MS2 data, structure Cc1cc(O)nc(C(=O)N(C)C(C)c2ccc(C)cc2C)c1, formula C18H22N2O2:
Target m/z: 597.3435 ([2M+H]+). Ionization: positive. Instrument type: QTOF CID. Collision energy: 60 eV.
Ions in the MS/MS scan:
STRONG, > 30 % | 167.0822 [C8H11N2O2+]; 133.1020 [C10H13+]; 136.0403 [C7H6NO2+]; 149.0719 [C8H9N2O+]
MEDIUM, 5–30 % | 108.0454 [C6H6NO+]
WEAK, ≤ 5 % | 105.0706 [C8H9+]; 131.0863 [C10H11+]
CCS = 249.3
